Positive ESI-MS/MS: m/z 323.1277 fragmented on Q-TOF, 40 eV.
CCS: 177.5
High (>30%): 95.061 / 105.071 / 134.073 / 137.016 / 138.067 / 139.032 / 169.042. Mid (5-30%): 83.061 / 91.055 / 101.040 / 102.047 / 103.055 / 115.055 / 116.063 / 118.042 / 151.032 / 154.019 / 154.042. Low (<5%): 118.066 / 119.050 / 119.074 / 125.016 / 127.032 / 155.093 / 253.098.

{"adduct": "[M+H]+", "precursor_ion": "C15H20ClN4O2+", "diagnostic_ions": "91.055 = benzyl/tropylium", "formula": "C15H19ClN4O2", "rdbe": "8", "smiles": "COCC(NC(=O)NCc1ccnn1C)c1ccc(Cl)cc1"}
